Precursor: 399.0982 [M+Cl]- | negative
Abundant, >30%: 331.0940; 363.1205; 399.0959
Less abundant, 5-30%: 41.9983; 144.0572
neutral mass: 364.1284
formula: C18H16N6O3
smiles: c1(CCC(=O)NCc2ccnc(-n3ccnc3)c2)nc(-c2ccco2)no1
instrument: Orbitrap ID-X
collision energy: NCE 15/20/60 merged
